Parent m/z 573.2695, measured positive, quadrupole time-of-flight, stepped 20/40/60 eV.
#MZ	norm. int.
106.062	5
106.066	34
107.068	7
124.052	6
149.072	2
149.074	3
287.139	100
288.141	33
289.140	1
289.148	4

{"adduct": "[2M+H]+", "formula": "C16H18N2O3", "fragments": "287.139 C16H19N2O3+, 106.066 C7H8N+", "smiles": "COc1ccc(C(=O)NCCc2cccnc2)cc1OC"}
